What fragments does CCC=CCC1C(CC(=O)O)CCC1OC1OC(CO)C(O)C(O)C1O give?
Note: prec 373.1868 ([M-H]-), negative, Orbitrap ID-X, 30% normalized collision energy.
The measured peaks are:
abundant:
101.0241 [C4H5O3-]; 89.0241 [C3H5O3-]; 71.0135 [C3H3O2-]; 59.0135 [C2H3O2-]
less abundant:
373.1848 [C18H29O8-]; 193.1230 [C12H17O2-]; 119.0347 [C4H7O4-]; 113.0241 [C5H5O3-]
